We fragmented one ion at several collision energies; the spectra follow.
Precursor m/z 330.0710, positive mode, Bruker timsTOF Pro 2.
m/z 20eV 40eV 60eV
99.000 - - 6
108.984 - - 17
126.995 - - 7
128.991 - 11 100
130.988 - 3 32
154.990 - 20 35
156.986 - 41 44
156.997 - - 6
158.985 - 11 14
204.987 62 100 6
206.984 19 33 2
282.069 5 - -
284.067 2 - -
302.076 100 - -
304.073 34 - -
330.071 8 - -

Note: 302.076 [C14H15ClF2NO2+] is the top peak at low CE, replaced by 128.991 [C6H3ClF+] once the energy is high.
Adduct	[M+H-NH3]+
Formula	C15H17ClF2N2O3
Smiles	CN(C(=O)c1cc(Cl)ccc1OC(F)F)C1(C(N)=O)CCCC1
